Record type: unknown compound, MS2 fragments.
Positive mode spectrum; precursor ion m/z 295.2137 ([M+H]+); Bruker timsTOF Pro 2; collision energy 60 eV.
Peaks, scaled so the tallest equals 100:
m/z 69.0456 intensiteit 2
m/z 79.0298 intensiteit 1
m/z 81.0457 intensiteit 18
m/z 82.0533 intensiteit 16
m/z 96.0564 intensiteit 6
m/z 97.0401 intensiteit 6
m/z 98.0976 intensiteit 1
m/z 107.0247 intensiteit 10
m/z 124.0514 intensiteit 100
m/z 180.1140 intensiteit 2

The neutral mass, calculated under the [M+H]+ assumption, is 295.2137 - 1.0073 = 294.2064 Da.
10 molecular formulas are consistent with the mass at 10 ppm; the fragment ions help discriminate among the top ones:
C8H26N10S +0.5 ppm, 80%
C12H27FN4O3 -1.0 ppm, 85%
C13H31N2O3P -2.7 ppm, 78%
C15H26N4O2 +2.9 ppm, 100%
Best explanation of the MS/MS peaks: C15H26N4O2 (+2.9 ppm, RDBE 5).
Given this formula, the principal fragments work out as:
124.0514 C5H6N3O+, loss of C10H21NO
107.0247 C5H3N2O+, loss of C10H24N2O
97.0401 C4H5N2O+, loss of C11H22N2O
96.0564 C4H6N3+, loss of C11H21NO2
82.0533 C4H6N2+, loss of C11H21N2O2
81.0457 C4H5N2+, loss of C11H22N2O2
Candidate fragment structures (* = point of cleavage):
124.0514 *C(=O)Nc1cnn(*)c1C
96.0564 *Nc1cnn(*)c1C
82.0533 *c1cnn(*)c1C
81.0457 *c1cnn(*)c1C
What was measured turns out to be C1CCOC(C)CN1C(=O)Nc1cnn(CCCC)c1C, i.e. C15H26N4O2.
